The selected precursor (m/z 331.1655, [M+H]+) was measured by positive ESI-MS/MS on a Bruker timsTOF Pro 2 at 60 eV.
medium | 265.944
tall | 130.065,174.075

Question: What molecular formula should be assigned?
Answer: C18H22N2O4
Question: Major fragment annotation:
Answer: 130.065 C9H8N+
Question: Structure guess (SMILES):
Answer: Cc1ccc(NC(=O)CCC(=O)OC(C)(C)C)cc1-c1ncco1
